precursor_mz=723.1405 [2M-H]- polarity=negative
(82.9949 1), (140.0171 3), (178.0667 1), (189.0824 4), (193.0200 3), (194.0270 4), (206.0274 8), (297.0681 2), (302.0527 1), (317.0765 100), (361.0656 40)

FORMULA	C17H15FN2O4S
FRAGMENTS	317.0765 C16H14FN2O2S-, 140.0171 C6H6NOS-
SMILES	CN(C(=O)c1ccc(C(=O)O)s1)C1CCN(c2ccccc2F)C1=O
INSTRUMENT	Bruker timsTOF Pro 2
COLLISION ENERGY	stepped 20/40/60 eV
CCS	247.5
